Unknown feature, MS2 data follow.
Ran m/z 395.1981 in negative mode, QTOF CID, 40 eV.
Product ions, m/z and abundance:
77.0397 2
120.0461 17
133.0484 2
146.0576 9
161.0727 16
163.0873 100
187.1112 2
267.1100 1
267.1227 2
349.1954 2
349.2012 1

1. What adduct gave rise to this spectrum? [M+HCOO]-
2. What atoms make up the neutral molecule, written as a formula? C22H26N2O2
3. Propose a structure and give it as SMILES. O=C(NCCNC1CC2(CCCC2)Oc2ccccc21)c1ccccc1
